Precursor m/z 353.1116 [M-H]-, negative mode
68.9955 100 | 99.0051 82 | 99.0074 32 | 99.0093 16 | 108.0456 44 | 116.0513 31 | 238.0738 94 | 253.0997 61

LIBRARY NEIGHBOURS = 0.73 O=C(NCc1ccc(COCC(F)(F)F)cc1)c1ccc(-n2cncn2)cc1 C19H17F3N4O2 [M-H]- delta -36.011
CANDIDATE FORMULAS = C17H17F3N2O3 (-0.7 ppm), C12H23N2O8P (-0.9 ppm), C20H16F2N2O2 (+2.5 ppm); 93 CHNOPSFCl formulas within 10 ppm
FORMULA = C17H17F3N2O3
FRAGMENTS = 238.0738 C14H10N2O2-, 108.0456 C6H6NO-, 68.9955 CF3-
SMILES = COc1ccc(C(=O)NCc2ccc(COCC(F)(F)F)cc2)cn1
INSTRUMENT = Bruker timsTOF Pro 2
COLLISION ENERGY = 40 eV
CCS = 190.2
